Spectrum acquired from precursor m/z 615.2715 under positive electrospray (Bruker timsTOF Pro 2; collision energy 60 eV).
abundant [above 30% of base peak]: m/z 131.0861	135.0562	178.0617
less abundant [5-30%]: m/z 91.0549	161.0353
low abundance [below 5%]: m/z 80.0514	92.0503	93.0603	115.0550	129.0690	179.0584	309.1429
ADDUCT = [2M+H]+
FORMULA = C18H17N3O2
SMILES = CC1(NC(=O)c2ccc3[nH]c(=O)[nH]c3c2)Cc2ccccc2C1
